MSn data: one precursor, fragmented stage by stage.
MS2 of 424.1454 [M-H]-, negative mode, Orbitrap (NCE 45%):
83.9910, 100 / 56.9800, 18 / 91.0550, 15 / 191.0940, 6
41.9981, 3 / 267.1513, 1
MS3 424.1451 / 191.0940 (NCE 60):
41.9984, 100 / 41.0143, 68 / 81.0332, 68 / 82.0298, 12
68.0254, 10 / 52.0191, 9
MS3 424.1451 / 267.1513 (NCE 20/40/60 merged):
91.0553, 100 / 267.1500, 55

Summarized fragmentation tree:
C21H22N5O3S-, minus C12H11NO2S gives C9H11N4O-
C21H22N5O3S-, minus C4H3N3O2S gives C17H19N2O-
{"formula": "C21H23N5O3S", "smiles": "O=C(c1cncs1)N1CCC(Cc2cn(CCc3ccccc3)nn2)(C(=O)O)CC1"}
